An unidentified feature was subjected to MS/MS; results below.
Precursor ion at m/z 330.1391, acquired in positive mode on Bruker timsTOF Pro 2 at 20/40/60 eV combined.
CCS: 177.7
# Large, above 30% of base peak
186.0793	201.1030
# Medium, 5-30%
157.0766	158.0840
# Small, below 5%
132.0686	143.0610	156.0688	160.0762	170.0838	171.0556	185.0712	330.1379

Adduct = [M+H]+
Formula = C16H19N5OS
Groups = methoxy; aniline nitrogen; benzene ring; imidazole
Smiles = CCc1nsc(NC(c2cccc(OC)c2)c2nccn2C)n1
